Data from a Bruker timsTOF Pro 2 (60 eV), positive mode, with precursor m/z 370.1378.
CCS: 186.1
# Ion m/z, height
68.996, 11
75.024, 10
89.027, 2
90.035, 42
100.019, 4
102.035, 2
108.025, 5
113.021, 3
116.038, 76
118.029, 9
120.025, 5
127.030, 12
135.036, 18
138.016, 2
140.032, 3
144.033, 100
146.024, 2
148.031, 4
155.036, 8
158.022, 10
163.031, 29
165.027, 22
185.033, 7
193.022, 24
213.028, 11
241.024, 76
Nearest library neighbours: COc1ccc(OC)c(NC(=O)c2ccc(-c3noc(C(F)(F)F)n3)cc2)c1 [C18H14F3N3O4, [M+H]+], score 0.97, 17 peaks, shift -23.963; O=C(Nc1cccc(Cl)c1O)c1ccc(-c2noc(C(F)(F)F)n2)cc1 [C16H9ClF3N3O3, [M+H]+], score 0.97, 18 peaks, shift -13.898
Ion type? [M+H]+
Give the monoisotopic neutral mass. 369.1300
Formula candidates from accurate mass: C17H18F3N3O3 (+1.3 ppm), C13H22F6NO2P (+3.5 ppm), C19H19N3O5 (-5.3 ppm), C15H15F4N7 (-5.4 ppm), C22H18F3NO (-9.6 ppm); 94 CHNOPSFCl formulas within 10 ppm
Assigned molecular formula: C17H18F3N3O3
So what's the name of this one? N-[(4-methyloxan-4-yl)methyl]-3-[5-(trifluoromethyl)-1,2,4-oxadiazol-3-yl]benzamide
Enter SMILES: CC1(CNC(=O)c2cccc(-c3noc(C(F)(F)F)n3)c2)CCOCC1
